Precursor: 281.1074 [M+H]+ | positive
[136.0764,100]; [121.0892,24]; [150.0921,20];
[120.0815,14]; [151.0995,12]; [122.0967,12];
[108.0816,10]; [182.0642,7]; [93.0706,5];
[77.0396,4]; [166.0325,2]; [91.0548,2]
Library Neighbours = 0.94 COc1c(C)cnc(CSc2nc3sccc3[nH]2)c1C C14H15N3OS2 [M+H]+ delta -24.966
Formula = C12H16N4O2S
Smiles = COc1c(C)cnc(CSc2n[nH]c(=O)n2C)c1C
Name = 3-{[(4-methoxy-3,5-dimethylpyridin-2-yl)methyl]sulfanyl}-4-methyl-4,5-dihydro-1H-1,2,4-triazol-5-one
Instrument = Bruker timsTOF Pro 2
Collision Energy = 40 eV
Ccs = 163.8
